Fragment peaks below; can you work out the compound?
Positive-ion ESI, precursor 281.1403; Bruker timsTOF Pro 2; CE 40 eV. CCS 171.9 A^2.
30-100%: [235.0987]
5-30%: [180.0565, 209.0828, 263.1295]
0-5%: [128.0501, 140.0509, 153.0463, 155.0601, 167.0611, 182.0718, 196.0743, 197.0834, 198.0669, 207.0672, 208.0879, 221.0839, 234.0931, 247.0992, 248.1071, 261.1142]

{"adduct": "[M+H]+", "formula": "C16H16N4O", "smiles": "N#Cc1ccc(-c2cnc(N3CCCC(O)C3)nc2)cc1"}
